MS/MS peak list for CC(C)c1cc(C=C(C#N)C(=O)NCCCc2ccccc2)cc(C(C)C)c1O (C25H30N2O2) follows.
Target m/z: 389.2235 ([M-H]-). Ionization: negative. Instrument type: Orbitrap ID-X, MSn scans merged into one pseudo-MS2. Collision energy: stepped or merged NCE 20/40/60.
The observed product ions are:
m/z 65.9981, Int. 7;
m/z 177.1282, Int. 13 [C12H17O-];
m/z 212.1075, Int. 4 [C14H14NO-];
m/z 213.1155, Int. 3 [C14H15NO-];
m/z 228.1386, Int. 100 [C15H18NO-];
m/z 373.1905, Int. 3 [C24H25N2O2-];
m/z 389.2214, Int. 41 [C25H29N2O2-]
